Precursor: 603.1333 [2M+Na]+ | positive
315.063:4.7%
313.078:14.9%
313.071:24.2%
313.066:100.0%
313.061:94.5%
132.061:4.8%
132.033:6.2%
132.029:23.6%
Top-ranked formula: C14H14N2O3S
Give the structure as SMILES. O=S(=O)(Nc1cccnc1O)c1ccc2c(c1)CCC2
Instrument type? Bruker timsTOF Pro 2
CE: 40 eV
CCS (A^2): 242.5
